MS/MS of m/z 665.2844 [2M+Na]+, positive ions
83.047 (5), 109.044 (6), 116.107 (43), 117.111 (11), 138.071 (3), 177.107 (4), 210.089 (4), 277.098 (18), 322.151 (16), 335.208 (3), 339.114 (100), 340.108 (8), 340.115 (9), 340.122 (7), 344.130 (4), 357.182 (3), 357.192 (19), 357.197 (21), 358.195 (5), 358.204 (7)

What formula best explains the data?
C19H19N3O2
Contained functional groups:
amide, methoxy, benzene ring, pyrazole
Connectivity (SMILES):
COc1ccc(-c2nn(-c3ccccc3)cc2C(=O)N(C)C)cc1
Which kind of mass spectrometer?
Bruker timsTOF Pro 2
CE:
60 eV
CCS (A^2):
254.8
